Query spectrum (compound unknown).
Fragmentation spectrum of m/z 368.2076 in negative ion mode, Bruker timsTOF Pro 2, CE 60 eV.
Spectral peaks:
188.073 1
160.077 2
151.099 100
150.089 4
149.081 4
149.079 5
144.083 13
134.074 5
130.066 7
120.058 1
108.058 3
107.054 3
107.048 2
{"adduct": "[M-H]-", "formula": "C20H27N5O2", "smiles": "CCn1cnnc1C1CCN(C(=O)CNC(=O)c2cc(C)cc(C)c2)CC1", "name": "N-{2-[4-(4-ethyl-4H-1,2,4-triazol-3-yl)piperidin-1-yl]-2-oxoethyl}-3,5-dimethylbenzamide"}
